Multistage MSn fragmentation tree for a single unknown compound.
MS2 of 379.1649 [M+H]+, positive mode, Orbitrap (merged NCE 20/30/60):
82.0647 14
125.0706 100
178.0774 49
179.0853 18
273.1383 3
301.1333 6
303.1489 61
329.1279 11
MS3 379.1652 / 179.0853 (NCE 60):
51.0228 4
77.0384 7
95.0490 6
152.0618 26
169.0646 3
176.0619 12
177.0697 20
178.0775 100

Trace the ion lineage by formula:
C22H23N2O4+, minus C8H12N2O4 gives C14H11+
Predicted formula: C22H22N2O4
Ontology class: Diphenylmethanes
Which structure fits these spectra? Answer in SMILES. COC(c1ccccc1)(c1ccccc1)C(Oc1nc(C)cc(C)n1)C(=O)O
What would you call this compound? Ambrisentan
